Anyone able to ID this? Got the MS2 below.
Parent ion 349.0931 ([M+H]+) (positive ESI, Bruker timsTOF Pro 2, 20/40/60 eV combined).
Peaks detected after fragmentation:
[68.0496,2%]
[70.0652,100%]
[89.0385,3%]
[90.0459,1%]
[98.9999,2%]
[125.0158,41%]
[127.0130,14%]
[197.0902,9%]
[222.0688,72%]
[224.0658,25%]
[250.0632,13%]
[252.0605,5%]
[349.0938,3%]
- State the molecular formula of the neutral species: C15H16ClF3N2O2
- Report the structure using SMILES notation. O=C(NCC(F)(F)F)C1CCCN1C(=O)Cc1cccc(Cl)c1
